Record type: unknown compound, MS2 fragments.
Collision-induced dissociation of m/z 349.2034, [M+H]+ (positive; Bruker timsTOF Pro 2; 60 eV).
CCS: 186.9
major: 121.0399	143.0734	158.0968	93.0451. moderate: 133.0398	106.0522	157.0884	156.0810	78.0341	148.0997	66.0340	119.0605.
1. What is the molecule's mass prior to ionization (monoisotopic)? 348.1950
2. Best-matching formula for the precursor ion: C21H25N4O+
3. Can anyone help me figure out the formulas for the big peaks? 158.0968 C11H12N+; 157.0884 C11H11N+; 156.0810 C11H10N+; 143.0734 C10H9N+; 133.0398 C7H5N2O+; 121.0399 C6H5N2O+; 106.0522 C6H6N2+; 93.0451 C5H5N2+
4. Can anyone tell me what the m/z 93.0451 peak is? C5H5N2+
5. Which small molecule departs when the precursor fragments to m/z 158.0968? C10H13N3O
6. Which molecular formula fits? C21H24N4O
7. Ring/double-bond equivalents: 12
8. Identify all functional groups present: amide, benzene ring, pyridine, indole
9. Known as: 6-[(cyclopropylmethyl)amino]-N-[2-(6-methyl-1H-indol-3-yl)ethyl]pyridine-3-carboxamide
10. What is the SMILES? Cc1ccc2c(CCNC(=O)c3ccc(NCC4CC4)nc3)c[nH]c2c1
